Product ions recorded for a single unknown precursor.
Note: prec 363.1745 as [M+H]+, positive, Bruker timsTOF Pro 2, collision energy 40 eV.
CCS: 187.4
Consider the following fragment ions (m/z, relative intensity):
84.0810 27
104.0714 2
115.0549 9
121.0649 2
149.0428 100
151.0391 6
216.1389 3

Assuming [M+H]+, what neutral mass results? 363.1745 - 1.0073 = 362.1672 Da.
73 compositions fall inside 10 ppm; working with C19H26N2O3S (+2.2 ppm; RDBE 8).
So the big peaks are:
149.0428 C9H9S+, loss of C10H18N2O3
115.0549 C9H7+, loss of C10H20N2O3S
84.0810 C5H10N+, loss of C14H17NO3S; tetrahydropyridinium (piperidine type)
Structural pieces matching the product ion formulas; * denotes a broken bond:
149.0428 *C1SCCc2ccccc21
84.0810 *C1CCN(*)CC1
The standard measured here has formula C19H26N2O3S and structure CCN(CC(=O)O)C1CCN(C(=O)C2SCCc3ccccc32)CC1.
